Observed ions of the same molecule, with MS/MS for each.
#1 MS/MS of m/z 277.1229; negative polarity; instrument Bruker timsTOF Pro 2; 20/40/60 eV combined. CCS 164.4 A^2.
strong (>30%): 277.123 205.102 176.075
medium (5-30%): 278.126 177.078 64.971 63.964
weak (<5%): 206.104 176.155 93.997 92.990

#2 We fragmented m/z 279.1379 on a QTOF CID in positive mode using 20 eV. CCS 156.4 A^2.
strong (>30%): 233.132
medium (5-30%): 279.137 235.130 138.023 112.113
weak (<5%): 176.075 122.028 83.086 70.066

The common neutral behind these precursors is 278.1302 from 277.1229 as [M-H]-, 278.1306 from 279.1379 as [M+H]+.
1. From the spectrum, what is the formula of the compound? C11H22N2O4S
2. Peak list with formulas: from the [M-H]- precursor, 205.102 C8H17N2O2S-, 176.075 C7H14NO2S-, 92.990 CH3NO2S-, 64.971 HO2S-, 63.964 O2S-
3. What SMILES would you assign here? CCC1CCN(S(=O)(=O)N(C)C(C)C(=O)O)CC1
4. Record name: 2-{[(4-ethylpiperidin-1-yl)sulfonyl](methyl)amino}propanoic acid
